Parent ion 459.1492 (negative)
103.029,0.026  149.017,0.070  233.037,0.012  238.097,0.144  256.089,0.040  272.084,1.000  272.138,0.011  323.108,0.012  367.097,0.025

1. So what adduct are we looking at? [M-H]-
2. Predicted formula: C25H24N4O3S
3. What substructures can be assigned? amide, lactam, methoxy, benzene ring, pyridine
4. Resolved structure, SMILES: COc1ccc(N2C(=O)C(CC(=O)Nc3cccc(C)c3)N(Cc3ccncc3)C2=S)cc1
5. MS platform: Orbitrap ID-X
6. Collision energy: 20% (normalized)
